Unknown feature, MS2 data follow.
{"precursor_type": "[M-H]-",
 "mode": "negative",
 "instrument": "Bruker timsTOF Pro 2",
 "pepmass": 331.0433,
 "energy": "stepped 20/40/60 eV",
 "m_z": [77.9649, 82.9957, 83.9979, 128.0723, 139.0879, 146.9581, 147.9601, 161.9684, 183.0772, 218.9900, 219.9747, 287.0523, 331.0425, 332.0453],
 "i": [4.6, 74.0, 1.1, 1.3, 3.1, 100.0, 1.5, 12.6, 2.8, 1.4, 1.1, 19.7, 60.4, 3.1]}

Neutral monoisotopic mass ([M-H]-): 331.0433 + 1.0073 = 332.0506 Da
Only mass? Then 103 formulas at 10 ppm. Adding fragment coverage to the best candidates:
C10H16ClF2N2O4P +0.4 ppm, 97%
C12H16N2O5S2 +1.5 ppm, 97%
C9H17FN2O6S2 -1.9 ppm, 97%
Tie-break: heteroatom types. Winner C12H16N2O5S2 (+1.5 ppm, RDBE 6); runner-up C9H17FN2O6S2 needs more element kinds.
Product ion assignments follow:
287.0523 C11H15N2O3S2-, loss of carbon dioxide (CO2)
161.9684 C4H4NO2S2-, loss of C8H11NO3
146.9581 C4H3O2S2-, loss of C8H12N2O3
82.9957 C4H3S-, loss of C8H12N2O5S
77.9649 NO2S-, loss of C12H15NO3S
Cleavage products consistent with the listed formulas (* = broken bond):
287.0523 *C1CCCN(C(=O)CNS(=O)(=O)c2cccs2)C1
161.9684 *NS(=O)(=O)c1cccs1
146.9581 *S(=O)(=O)c1cccs1
82.9957 *c1cccs1
The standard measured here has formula C12H16N2O5S2 and structure O=C(O)C1CCCN(C(=O)CNS(=O)(=O)c2cccs2)C1.
